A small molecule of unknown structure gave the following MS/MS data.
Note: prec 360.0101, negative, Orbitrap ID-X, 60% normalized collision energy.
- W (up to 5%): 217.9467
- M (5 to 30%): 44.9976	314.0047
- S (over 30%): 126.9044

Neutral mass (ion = [M+HCOO]-): 360.0101 - 44.9982 = 315.0119 Da.
Allowing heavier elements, C12H14INO fits at -0.4 ppm (RDBE 6).
Can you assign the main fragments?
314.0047 C12H13INO-, loss of formic acid from the adduct (CH2O2)
126.9044 I-, loss of C13H15NO3; iodide
Annotation: O=C(Nc1ccc(I)cc1)C1CCCC1, C12H14INO
